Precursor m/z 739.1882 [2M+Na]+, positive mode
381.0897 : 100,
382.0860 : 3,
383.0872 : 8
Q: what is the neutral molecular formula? C15H19FN2O5S
Proposed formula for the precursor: C30H38F2N4NaO10S2+
Rings/DBs: 7
Which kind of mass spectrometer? Bruker timsTOF Pro 2
CE: 20 eV
Collision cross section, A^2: 258.4
